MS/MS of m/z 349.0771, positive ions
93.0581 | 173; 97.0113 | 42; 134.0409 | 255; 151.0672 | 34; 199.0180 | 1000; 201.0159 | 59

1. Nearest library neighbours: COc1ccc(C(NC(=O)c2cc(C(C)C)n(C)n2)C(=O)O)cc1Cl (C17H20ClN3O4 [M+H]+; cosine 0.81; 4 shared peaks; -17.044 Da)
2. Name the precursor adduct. [M+H]+
3. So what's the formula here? C15H13FN4O3S
4. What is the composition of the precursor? C15H14FN4O3S+
5. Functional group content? sulfonamide, benzene ring, pyridine, aryl fluoride
6. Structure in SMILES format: Cc1ccc(S(=O)(=O)Nc2nnc(-c3cc(F)ccc3C)o2)cn1
7. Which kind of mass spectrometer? Bruker timsTOF Pro 2
8. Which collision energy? 40 eV
9. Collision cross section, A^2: 187.3
